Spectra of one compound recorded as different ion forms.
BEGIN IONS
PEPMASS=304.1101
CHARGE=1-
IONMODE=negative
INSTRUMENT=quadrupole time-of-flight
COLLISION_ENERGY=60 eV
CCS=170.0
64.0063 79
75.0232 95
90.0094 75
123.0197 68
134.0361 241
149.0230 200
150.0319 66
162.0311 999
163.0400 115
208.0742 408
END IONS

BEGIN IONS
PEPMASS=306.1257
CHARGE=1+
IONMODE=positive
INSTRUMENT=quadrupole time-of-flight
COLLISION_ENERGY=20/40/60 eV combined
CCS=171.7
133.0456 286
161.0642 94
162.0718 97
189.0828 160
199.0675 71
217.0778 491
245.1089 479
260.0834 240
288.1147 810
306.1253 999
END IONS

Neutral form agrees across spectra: 305.1174 from 304.1101 as [M-H]-; 305.1184 from 306.1257 as [M+H]+.
1. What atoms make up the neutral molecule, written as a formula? C15H16FN3O3
2. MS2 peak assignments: from the [M+H]+ precursor, 288.1147 C15H15FN3O2+, 260.0834 C13H11FN3O2+, 245.1089 C14H14FN2O+, 217.0778 C12H10FN2O+, 133.0456 C9H6F+
3. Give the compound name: 4-(3-fluorophenyl)-6-(3-hydroxypropyl)-1H,2H,3H,4H,5H,6H,7H-pyrrolo[3,4-d]pyrimidine-2,5-dione
4. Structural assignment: O=C1NC2=C(C(=O)N(CCCO)C2)C(c2cccc(F)c2)N1
